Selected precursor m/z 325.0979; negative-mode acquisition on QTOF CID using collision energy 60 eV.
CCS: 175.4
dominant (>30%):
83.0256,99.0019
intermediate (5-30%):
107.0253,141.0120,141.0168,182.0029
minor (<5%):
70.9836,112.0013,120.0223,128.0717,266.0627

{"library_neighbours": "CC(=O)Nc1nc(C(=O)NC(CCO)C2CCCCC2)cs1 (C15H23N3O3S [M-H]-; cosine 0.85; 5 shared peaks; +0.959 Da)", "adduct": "[M-H]-", "formula": "C13H18N4O4S", "fragments": "266.0627 C11H12N3O3S-, 182.0029 C6H4N3O2S-, 141.0120 C5H5N2OS-, 107.0253 C5H3N2O-, 99.0019 C3H3N2S-, 83.0256 C3H3N2O-", "rdbe": "7", "smiles": "C1COCCC1(CNC(=O)c1csc(NC(C)=O)n1)C(N)=O", "name": "N-[(4-carbamoyloxan-4-yl)methyl]-2-acetamido-1,3-thiazole-4-carboxamide"}
